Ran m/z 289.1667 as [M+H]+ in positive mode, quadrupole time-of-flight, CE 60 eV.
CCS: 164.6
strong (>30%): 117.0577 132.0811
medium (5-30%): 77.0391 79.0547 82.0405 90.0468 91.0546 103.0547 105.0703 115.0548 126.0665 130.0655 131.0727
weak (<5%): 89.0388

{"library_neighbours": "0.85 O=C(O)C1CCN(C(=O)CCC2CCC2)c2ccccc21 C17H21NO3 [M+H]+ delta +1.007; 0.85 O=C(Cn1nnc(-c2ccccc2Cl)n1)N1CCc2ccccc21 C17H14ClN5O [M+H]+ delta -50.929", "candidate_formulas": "C10H23F3N4S (-0.4 ppm), C7H22ClFN8O (+1.8 ppm), C15H20N4O2 (+2.8 ppm), C10H20F4N4O (+7.3 ppm), C12H24N4O2S (-8.9 ppm); 16 CHNOPSFCl formulas within 10 ppm", "formula": "C15H20N4O2", "diagnostic_ions": "91.0546 = benzyl/tropylium; 77.0391 = phenyl", "smiles": "COCCc1ccccc1NCc1nnc2n1CCOC2"}
